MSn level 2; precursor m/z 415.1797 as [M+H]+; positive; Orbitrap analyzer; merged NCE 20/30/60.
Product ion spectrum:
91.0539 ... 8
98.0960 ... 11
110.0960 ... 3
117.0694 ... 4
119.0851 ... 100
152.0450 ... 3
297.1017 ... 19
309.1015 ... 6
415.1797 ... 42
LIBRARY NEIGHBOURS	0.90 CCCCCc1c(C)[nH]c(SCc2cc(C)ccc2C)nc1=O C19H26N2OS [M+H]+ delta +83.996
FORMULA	C21H26N4O3S
FRAGMENTS	297.1017 C12H17N4O3S+; 119.0851 C9H11+; 98.0960 C6H12N+
DIAGNOSTIC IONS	91.0539 = benzyl/tropylium
RDBE	11
SMILES	Cc1ccc(C)c(Cn2nc3c(S(=O)(=O)N4CCCCCC4)cccn3c2=O)c1
